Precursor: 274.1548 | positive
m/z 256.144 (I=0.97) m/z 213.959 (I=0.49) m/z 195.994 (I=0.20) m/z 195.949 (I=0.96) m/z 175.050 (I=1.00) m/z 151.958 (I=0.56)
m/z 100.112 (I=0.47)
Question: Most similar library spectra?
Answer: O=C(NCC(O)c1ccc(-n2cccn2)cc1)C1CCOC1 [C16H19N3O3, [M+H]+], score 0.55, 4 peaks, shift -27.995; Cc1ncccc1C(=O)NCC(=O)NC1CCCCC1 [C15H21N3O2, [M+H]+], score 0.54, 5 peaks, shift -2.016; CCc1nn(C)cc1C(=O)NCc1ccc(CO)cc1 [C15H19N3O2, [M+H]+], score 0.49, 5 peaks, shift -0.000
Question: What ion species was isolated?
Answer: [M+H-H2O]+
Question: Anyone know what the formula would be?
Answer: C15H21N3O3
Question: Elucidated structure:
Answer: C=C(C)Cn1c(=O)n(CC(=C)C)c(=O)n(CC(=C)C)c1=O
Question: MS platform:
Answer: Orbitrap ID-X
Question: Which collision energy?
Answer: NCE 20
